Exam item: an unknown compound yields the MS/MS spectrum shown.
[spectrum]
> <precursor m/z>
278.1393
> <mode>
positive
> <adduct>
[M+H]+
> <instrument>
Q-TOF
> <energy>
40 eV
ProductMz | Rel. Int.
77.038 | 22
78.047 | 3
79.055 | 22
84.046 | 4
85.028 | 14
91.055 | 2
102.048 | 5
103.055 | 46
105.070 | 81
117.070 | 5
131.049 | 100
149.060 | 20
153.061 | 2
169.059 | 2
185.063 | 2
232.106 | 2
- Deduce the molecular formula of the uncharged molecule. C15H19NO4
- Which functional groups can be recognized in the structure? carboxylic acid; amide; benzene ring
- Top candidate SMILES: CCOC1CC1C(=O)NCCc1ccc(C(=O)O)cc1
- Name: 4-{2-[(2-ethoxycyclopropyl)formamido]ethyl}benzoic acid
